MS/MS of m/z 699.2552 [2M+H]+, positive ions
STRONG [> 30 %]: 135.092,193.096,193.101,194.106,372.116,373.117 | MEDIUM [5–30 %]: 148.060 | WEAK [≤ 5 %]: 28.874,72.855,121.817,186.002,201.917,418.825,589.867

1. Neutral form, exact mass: 349.1238
2. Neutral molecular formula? C17H17F2N3O3
3. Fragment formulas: 193.096 C10H13N2O2+, 135.092 C8H11N2+
4. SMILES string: O(C)CC(=O)Nc1cccc(NCC(=O)Nc2ccc(F)c(F)c2)c1
5. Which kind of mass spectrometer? Bruker timsTOF Pro 2
6. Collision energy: 60 eV
7. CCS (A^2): 255.0
